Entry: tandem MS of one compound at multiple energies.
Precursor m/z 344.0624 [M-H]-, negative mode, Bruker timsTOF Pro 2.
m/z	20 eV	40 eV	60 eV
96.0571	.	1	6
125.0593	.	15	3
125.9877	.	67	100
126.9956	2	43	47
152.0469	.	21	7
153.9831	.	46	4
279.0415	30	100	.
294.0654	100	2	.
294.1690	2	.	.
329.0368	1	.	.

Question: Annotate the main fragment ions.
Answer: 294.0654 C13H13ClN3O3-, 279.0415 C12H10ClN3O3-, 152.0469 C6H6N3O2-, 126.9956 C6H4ClO-
Question: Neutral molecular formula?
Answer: C14H14ClF2N3O3
Question: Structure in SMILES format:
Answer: COc1c(NC(=O)c2cc(Cl)ccc2OC(F)F)c(C)nn1C
